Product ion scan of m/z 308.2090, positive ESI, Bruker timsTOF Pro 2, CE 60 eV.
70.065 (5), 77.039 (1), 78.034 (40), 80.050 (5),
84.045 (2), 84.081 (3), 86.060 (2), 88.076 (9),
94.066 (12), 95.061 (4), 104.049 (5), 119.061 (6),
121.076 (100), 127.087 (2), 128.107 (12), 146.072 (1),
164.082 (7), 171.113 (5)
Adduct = [M+H]+
Candidate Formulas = C12H26FN5O3 (-0.8 ppm), C13H30N3O3P (-2.5 ppm), C15H25N5O2 (+2.9 ppm), C14H30ClN3O2 (-3.0 ppm), C15H33NOS2 (+4.4 ppm); 9 CHNOPSFCl formulas within 10 ppm
Formula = C15H25N5O2
Groups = tertiary amine, urea, pyridine, morpholine
Smiles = CC(CNC(=O)NCCNc1ccccn1)N1CCOCC1
